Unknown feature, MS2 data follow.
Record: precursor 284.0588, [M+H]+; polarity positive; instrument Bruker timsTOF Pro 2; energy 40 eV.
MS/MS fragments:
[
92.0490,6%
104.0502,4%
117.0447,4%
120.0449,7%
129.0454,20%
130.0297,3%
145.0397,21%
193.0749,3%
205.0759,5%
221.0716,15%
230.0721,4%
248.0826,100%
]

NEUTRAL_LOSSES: ClH (hydrogen chloride) to 248.0826. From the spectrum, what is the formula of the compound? C15H10ClN3O. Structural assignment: c1cccc2nc(C(Cl)=Cc3cccnc3)[nH]c(=O)c12.
